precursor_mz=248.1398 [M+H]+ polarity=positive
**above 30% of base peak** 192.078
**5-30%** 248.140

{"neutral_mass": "247.1321", "candidate_formulas": "C13H17N3O2 (+1.8 ppm), C10H18FN3O3 (-2.8 ppm), C12H22ClNO2 (-5.6 ppm), C8H17F4N3O (+7.1 ppm); 6 CHNOPSFCl formulas within 10 ppm", "formula": "C13H17N3O2", "precursor_ion": "C13H18N3O2+", "smiles": "CC(C)(C)n1nc(C)c2c(C(=O)O)cc(C)nc21", "instrument": "Bruker timsTOF Pro 2", "collision_energy": "20 eV", "ccs": "157.0"}
